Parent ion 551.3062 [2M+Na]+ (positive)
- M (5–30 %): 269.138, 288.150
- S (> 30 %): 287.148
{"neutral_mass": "264.1586", "formula": "C13H20N4O2", "precursor_ion": "C26H40N8NaO4+", "fragments": "287.148 C13H20N4NaO2+, 269.138 C13H18N4NaO+", "instrument": "Bruker timsTOF Pro 2", "collision_energy": "40 eV", "ccs": "227.8"}
